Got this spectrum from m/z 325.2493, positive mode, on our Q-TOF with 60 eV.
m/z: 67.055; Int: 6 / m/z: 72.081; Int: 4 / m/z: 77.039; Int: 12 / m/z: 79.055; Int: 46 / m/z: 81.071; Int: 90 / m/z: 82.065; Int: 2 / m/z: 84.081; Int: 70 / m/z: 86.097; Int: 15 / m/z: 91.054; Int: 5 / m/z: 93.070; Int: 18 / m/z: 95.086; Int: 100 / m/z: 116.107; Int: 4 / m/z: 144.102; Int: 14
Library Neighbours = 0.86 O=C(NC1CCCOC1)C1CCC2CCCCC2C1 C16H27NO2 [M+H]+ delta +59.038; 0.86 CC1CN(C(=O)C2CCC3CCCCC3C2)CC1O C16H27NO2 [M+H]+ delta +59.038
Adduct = [M+H]+
Formula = C18H32N2O3
Precursor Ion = C18H33N2O3+
Smiles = COCC(=O)NC(C(=O)NCC1CC1C1CCCCC1)C(C)C
Name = (2S)-N-[(2-cyclohexylcyclopropyl)methyl]-2-(2-methoxyacetamido)-3-methylbutanamide
